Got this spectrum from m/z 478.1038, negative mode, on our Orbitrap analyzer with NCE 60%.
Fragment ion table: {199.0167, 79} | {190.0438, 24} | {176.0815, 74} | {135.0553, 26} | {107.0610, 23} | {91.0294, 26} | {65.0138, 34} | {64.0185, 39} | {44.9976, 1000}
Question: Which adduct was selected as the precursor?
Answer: [M+HCOO]-
Question: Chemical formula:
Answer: C16H21F2N5O3S2
Question: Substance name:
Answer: 1-{[1-(DIFLUOROMETHYL)-5-METHYL-1H-PYRAZOL-4-YL]SULFONYL}-N-[2-(2-METHYL-1,3-THIAZOL-4-YL)ETHYL]PROLINAMIDE
Question: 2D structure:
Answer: Cc1nc(CCNC(=O)C2CCCN2S(=O)(=O)c2cnn(C(F)F)c2C)cs1
